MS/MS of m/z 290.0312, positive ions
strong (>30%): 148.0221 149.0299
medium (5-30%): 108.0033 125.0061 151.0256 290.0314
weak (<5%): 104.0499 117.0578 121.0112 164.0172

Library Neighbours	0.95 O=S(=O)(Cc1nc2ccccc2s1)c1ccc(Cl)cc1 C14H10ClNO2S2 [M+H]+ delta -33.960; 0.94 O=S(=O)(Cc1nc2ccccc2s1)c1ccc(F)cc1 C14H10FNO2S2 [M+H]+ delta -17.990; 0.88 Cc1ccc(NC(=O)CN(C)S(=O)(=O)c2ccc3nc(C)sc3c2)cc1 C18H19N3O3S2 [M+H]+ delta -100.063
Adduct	[M+H]+
Candidate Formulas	C14H11NO2S2 (+2.8 ppm), C9H3F4N5O2 (+5.7 ppm), C9H12ClN5S2 (+5.7 ppm), C13H7NO7 (+5.8 ppm), C7H8FN7OS2 (+8.1 ppm); 48 CHNOPSFCl formulas within 10 ppm
Formula	C14H11NO2S2
Precursor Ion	C14H12NO2S2+
Fragments	149.0299 C8H7NS+; 148.0221 C8H6NS+; 108.0033 C6H4S+
Name	2-[(benzenesulfonyl)methyl]-1,3-benzothiazole
Smiles	O=S(=O)(Cc1nc2ccccc2s1)c1ccccc1
Instrument	Bruker timsTOF Pro 2
Collision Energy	20/40/60 eV combined
Ccs	160.3
